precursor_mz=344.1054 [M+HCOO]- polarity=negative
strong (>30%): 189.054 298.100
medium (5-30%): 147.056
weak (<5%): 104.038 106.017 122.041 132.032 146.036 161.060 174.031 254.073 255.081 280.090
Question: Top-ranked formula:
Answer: C16H14FN3O2
Question: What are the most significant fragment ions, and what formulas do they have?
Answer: 298.100 C16H13FN3O2-, 174.031 C8H4N3O2-, 147.056 C8H7N2O-, 146.036 C7H4N3O-
Question: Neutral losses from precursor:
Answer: CH2O2 (formic acid from the adduct) to 298.100
Question: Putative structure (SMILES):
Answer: Cn1cc(C(=O)NCc2cccc(F)c2)c(-c2ccoc2)n1
Question: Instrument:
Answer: Bruker timsTOF Pro 2
Question: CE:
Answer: 20/40/60 eV combined
Question: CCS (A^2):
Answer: 182.0
